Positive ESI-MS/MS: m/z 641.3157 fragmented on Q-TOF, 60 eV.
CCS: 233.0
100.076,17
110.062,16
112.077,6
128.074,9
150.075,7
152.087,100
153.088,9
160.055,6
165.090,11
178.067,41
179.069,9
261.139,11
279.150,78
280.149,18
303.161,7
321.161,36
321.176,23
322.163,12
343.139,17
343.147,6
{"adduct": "[2M+H]+", "neutral_mass": "320.1536", "formula": "C17H21FN2O3", "fragments": "321.161 C17H22FN2O3+; 279.150 C15H20FN2O2+; 261.139 C15H18FN2O+; 178.067 C10H9FNO+; 160.055 C10H7FN+; 152.087 C9H11FN+; 112.077 C6H10NO+; 100.076 C5H10NO+", "groups": "amide; alcohol; benzene ring; piperidine; aryl fluoride", "smiles": "CC(=O)N1CCCC(O)(C(=O)N2CCc3cc(F)ccc3C2)C1"}
